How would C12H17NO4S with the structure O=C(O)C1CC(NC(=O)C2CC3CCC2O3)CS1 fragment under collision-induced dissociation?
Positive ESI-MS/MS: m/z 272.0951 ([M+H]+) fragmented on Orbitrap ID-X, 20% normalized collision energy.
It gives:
272.0952:100 125.0593:47 148.0423:35 97.0643:26 79.0538:18 142.0859:15 102.0367:13 85.0103:11 81.0331:11 143.0700:8 131.0157:7 81.0695:6
